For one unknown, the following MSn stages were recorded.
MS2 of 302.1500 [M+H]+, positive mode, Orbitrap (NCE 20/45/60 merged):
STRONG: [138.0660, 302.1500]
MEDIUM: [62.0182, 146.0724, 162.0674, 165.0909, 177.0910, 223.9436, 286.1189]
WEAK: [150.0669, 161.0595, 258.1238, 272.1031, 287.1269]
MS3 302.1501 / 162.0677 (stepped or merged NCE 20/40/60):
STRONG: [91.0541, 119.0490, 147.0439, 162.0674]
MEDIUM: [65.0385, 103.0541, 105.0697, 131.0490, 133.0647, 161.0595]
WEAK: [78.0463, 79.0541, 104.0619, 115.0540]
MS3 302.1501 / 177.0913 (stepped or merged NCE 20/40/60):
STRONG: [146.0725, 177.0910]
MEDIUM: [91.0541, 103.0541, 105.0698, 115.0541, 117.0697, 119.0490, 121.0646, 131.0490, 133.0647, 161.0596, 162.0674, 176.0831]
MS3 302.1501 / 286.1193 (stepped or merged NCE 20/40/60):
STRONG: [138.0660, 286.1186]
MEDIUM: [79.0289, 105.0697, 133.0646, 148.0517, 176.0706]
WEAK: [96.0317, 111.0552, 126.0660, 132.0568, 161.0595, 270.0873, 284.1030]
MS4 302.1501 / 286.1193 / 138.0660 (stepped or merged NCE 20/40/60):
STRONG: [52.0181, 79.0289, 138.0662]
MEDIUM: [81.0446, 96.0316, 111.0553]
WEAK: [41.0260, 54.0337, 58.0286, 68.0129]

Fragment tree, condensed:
C16H20N3O3+, minus C6H10N3O gives C10H10O2+
C16H20N3O3+, minus C5H7N3O gives C11H13O2+
C16H20N3O3+, minus CH4 gives C15H16N3O3+, minus C9H8O2 gives C6H8N3O+
1. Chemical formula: C16H19N3O3
2. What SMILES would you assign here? COc1cc(N2CCc3cc(OC)c(OC)cc3C2)ncn1
